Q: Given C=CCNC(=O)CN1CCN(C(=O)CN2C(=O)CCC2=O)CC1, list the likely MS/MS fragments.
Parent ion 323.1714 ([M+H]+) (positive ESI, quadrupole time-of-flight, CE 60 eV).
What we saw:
strong (>30%): 84.0449 197.1224
medium (5-30%): 267.0259
